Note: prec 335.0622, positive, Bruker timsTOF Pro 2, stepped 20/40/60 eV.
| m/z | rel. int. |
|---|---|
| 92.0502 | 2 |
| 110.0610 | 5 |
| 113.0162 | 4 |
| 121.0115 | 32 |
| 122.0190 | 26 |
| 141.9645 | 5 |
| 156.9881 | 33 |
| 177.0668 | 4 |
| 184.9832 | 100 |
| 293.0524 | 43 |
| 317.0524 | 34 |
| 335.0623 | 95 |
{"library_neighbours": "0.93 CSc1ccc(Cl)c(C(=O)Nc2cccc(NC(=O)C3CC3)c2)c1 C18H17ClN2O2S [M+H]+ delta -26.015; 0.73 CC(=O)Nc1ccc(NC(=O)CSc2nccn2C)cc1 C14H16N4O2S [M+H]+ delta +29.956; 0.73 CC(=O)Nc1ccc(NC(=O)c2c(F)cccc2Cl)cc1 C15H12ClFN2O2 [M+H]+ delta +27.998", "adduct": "[M+H]+", "candidate_formulas": "C16H15ClN2O2S (+1.9 ppm), C14H17ClFO4P (+3.7 ppm), C14H11FN4O3S (+4.0 ppm), C13H14Cl2F2N4 (-4.3 ppm), C22H10N2S (-4.6 ppm); 108 CHNOPSFCl formulas within 10 ppm", "formula": "C16H15ClN2O2S", "fragments": "317.0524 C16H14ClN2OS+, 293.0524 C14H14ClN2OS+, 184.9832 C8H6ClOS+", "rdbe": "10", "smiles": "CSc1ccc(Cl)c(C(=O)Nc2cccc(NC(C)=O)c2)c1"}
